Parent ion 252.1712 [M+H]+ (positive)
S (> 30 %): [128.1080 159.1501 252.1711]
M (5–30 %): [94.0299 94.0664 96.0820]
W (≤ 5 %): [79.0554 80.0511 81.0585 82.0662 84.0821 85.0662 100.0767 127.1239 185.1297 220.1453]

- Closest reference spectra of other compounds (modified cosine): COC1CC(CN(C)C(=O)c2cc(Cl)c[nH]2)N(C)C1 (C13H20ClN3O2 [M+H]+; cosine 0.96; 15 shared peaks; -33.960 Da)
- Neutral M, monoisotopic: 251.1634
- Which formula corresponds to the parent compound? C13H21N3O2
- MS2 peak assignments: 159.1501 C8H19N2O+, 128.1080 C7H14NO+, 96.0820 C6H10N+, 94.0664 C6H8N+, 94.0299 C5H4NO+
- Structure, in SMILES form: COC1CC(CN(C)C(=O)c2ccc[nH]2)N(C)C1
- Instrument: Bruker timsTOF Pro 2
- Which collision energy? 20/40/60 eV combined
- CCS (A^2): 153.6
